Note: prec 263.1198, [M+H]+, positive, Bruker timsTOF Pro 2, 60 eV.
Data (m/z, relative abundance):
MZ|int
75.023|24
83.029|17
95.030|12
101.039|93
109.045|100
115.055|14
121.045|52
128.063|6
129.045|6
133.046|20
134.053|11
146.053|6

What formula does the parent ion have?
C14H16FN2O2+
Top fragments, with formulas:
134.053 C9H7F+, 133.046 C9H6F+, 129.045 C8H5N2+, 121.045 C8H6F+, 109.045 C7H6F+, 101.039 C8H5+, 95.030 C6H4F+, 75.023 C6H3+
Q: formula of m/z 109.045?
C7H6F+
Loss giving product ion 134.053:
C5H9N2O2
What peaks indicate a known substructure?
109.045 = fluorobenzyl
MolecularFormula:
C14H15FN2O2
Ring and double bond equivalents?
8
Suggested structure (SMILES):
OCCc1noc(C2(c3cccc(F)c3)CCC2)n1
